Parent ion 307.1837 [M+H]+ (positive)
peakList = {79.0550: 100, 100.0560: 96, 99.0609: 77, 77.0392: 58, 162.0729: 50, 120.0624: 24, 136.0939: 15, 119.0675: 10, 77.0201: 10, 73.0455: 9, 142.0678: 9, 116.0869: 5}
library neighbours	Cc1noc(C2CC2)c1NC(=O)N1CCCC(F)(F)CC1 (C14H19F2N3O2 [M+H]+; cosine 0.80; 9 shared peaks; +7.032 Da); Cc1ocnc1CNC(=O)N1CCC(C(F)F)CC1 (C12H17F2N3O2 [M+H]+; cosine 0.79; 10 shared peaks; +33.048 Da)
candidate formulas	C14H24F2N2O3 (+3.0 ppm), C10H23FN8S (+4.5 ppm), C16H31ClOS (-6.5 ppm), C12H24ClFN6 (+9.5 ppm); 19 CHNOPSFCl formulas within 10 ppm
formula	C14H24F2N2O3
rdbe	3
groups	alcohol; urea; piperidine
name	4-(difluoromethyl)-N-[2-(4-hydroxyoxan-4-yl)ethyl]piperidine-1-carboxamide
smiles	O=C(NCCC1(O)CCOCC1)N1CCC(C(F)F)CC1
instrument	Bruker timsTOF Pro 2
collision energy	60 eV
ccs	171.7
